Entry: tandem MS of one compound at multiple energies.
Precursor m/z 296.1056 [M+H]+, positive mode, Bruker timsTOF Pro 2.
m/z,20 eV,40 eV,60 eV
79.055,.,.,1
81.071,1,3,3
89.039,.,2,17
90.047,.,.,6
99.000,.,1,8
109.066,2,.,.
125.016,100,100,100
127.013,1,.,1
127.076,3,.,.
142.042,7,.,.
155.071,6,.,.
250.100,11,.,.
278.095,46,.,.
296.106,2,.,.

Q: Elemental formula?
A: C15H18ClNO3
Q: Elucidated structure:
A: O=C(O)C1CCCC(C(=O)NCc2ccccc2Cl)C1
